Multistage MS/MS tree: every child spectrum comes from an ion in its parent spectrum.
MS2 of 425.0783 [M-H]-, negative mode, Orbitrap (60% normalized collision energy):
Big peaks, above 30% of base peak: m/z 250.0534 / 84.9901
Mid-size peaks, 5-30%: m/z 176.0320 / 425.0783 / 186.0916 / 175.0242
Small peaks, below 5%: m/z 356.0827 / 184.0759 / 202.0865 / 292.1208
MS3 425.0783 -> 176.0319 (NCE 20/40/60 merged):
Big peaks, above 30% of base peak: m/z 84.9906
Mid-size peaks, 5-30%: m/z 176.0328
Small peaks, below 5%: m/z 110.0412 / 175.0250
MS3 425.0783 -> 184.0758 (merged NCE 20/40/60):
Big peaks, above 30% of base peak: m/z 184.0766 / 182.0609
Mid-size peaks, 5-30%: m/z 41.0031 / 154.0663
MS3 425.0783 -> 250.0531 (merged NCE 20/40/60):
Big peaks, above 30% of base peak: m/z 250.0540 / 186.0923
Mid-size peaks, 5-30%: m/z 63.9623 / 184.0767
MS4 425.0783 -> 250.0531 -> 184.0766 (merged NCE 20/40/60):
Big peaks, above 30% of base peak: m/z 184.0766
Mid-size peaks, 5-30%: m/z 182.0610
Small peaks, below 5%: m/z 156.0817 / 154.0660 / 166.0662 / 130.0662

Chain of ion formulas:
C19H16F3N2O4S- -(C7H6F3NO3S)-> C12H10NO-
Formula: C19H17F3N2O4S
Smiles: O=C1CCc2cc(S(=O)(=O)Nc3ccc(OC(F)(F)F)cc3)cc3c2N1CCC3
